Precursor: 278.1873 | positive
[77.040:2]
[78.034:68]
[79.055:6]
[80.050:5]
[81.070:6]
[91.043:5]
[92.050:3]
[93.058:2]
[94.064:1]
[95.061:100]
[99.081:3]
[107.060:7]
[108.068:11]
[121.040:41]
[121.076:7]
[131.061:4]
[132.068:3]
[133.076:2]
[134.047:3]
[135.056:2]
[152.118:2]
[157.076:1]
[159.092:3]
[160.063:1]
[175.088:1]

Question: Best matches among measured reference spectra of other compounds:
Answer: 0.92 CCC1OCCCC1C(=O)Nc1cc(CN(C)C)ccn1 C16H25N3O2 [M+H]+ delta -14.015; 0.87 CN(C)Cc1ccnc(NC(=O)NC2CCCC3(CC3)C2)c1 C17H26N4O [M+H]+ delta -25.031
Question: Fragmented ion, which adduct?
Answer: [M+H]+
Question: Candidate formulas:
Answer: C12H24FN3O3 (-0.5 ppm), C8H23N9S (+1.1 ppm), C15H23N3O2 (+3.6 ppm), C8H20FN9O (+9.2 ppm); 9 CHNOPSFCl formulas within 10 ppm
Question: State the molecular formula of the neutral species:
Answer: C15H23N3O2
Question: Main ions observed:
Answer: 121.040 C6H5N2O+; 95.061 C5H7N2+; 78.034 C5H4N+
Question: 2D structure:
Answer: c1c(CN(C)C)ccnc1NC(=O)C1CCCOC1C
Question: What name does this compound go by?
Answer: N-{4-[(dimethylamino)methyl]pyridin-2-yl}-2-methyloxane-3-carboxamide
Question: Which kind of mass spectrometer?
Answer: Bruker timsTOF Pro 2
Question: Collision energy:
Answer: 60 eV
